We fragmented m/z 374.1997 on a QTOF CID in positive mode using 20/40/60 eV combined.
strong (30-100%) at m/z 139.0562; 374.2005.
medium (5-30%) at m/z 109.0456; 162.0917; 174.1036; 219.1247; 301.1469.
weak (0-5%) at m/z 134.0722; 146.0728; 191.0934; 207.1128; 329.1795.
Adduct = [M+H]+
Candidate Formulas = C19H24FN5O2 (+2.7 ppm), C19H27N5OS (-3.2 ppm), C14H33ClN3O4P (+7.2 ppm), C17H23F4N5 (+9.3 ppm); 54 CHNOPSFCl formulas within 10 ppm
Formula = C19H24FN5O2
Fragments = 329.1795 C18H22FN4O+; 301.1469 C16H18FN4O+; 162.0917 C10H12NO+; 139.0562 C8H8FO+; 109.0456 C7H6F+
Neutral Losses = CH3NO (formamide (or NH3 + CO)) to 329.1795
Smiles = COc1cc(F)cc(CNC2CCN(c3nc(C(N)=O)nc(C)c3C)C2)c1
Name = 4-[(3R)-3-{[(3-fluoro-5-methoxyphenyl)methyl]amino}pyrrolidin-1-yl]-5,6-dimethylpyrimidine-2-carboxamide
